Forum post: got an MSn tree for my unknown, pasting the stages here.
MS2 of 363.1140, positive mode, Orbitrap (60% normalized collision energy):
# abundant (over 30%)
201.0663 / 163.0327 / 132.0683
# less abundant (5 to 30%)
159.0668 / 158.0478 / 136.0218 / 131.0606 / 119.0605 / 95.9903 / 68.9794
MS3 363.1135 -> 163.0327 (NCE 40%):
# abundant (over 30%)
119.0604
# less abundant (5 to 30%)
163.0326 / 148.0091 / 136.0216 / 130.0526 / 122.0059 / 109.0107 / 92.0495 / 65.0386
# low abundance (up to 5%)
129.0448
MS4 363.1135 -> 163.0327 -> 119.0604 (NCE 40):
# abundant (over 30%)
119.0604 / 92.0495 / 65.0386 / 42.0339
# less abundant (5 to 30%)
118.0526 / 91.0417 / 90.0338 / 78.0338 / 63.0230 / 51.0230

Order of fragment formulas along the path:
C17H15N8S+ -(C9H8N6)-> C8H7N2S+ -(CS)-> C7H7N2+
Q: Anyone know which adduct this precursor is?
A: [M+H]+
Q: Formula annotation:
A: C17H14N8S
Q: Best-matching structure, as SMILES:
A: c12ccc(-c3cnn(C)c3)nn1c(Sc1ccc3nn(C)cc3c1)nn2
Q: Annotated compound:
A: c-Met inhibitor 1
